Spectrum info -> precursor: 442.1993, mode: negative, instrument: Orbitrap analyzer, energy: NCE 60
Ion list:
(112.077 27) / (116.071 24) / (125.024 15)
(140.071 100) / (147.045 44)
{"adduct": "[M+Cl]-", "candidate_formulas": "C22H33NO6 (-2.2 ppm), C18H35ClFN5S (+3.3 ppm), C18H34F5NOS (+4.4 ppm), C19H34FNO7 (-5.0 ppm); 23 CHNOPSFCl formulas within 5 ppm", "formula": "C22H33NO6", "np_class": "Terpenoids; Sesquiterpenoids; Drimane sesquiterpenoids", "name": "Berkedrimane B", "smiles": "CC(=O)NC(C(=O)OC1CCC(C)(C)C2CC=C3C(=O)OCC3(O)C12C)C(C)C", "reported_from": "Penicillium solitum"}
